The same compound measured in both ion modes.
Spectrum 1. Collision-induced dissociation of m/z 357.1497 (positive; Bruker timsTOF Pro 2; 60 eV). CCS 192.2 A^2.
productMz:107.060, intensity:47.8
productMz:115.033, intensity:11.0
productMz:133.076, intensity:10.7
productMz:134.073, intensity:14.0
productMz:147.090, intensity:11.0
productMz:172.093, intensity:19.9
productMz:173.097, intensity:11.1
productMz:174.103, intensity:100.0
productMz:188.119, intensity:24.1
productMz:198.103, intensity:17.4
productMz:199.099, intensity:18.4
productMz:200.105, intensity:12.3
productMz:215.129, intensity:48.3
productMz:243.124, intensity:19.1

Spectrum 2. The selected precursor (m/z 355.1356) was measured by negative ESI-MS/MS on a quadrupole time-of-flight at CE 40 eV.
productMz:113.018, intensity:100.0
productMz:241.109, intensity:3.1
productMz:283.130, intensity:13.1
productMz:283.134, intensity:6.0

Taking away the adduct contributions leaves 356.1424 from 357.1497 as [M+H]+; 356.1429 from 355.1356 as [M-H]-.
{"formula": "C17H20N6OS", "fragments": "from the [M+H]+ precursor, 243.124 C13H15N4O+, 215.129 C12H15N4+, 199.099 C11H11N4+, 198.103 C12H12N3+, 107.060 C6H7N2+", "smiles": "n1c(C)csc1NC(=O)Cc1c(C)nn(-c2nc(C)cc(C)n2)c1C"}
